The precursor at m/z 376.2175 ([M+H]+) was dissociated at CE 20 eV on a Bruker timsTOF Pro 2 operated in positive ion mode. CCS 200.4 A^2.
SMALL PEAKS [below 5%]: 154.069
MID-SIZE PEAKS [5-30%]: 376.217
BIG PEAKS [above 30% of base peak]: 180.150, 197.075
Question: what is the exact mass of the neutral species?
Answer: 375.2093
Question: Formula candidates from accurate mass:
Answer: C16H30FN5O2S (-0.5 ppm), C11H31ClFN9S (+1.7 ppm), C19H35ClNO2P (+2.2 ppm), C19H29N5OS (+2.5 ppm), C18H31ClFN3O2 (+3.6 ppm); 38 CHNOPSFCl formulas within 10 ppm
Question: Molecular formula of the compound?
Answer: C19H29N5OS
Question: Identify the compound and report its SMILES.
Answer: CCn1cc(C2CCN(C(=O)NCCc3csc(C(C)C)n3)CC2)cn1
